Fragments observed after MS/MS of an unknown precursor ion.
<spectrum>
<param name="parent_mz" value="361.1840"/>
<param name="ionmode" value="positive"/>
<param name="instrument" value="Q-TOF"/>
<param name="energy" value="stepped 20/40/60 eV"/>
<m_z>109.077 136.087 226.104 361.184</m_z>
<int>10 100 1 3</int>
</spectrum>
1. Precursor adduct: [M+H]+
2. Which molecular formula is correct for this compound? C19H22F2N4O
3. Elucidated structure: Cn1ncc2c1CCNC2C(=O)N1CCC(c2ccc(F)cc2F)CC1
